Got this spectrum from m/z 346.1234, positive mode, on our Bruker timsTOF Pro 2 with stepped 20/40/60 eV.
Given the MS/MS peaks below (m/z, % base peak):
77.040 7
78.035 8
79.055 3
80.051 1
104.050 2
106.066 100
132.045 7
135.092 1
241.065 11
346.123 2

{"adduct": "[M+H]+", "candidate_formulas": "C14H26ClF2NS2 (-0.6 ppm), C17H16F5NO (+2.7 ppm), C17H19N3O3S (+4.1 ppm), C14H20F5NOS (-7.1 ppm); 70 CHNOPSFCl formulas within 10 ppm", "formula": "C17H19N3O3S", "fragments": "241.065 C10H13N2O3S+; 132.045 C8H6NO+; 106.066 C7H8N+; 78.035 C5H4N+; 77.040 C6H5+", "smiles": "CCN(C(C)c1cccnc1)S(=O)(=O)Cc1noc2ccccc12"}
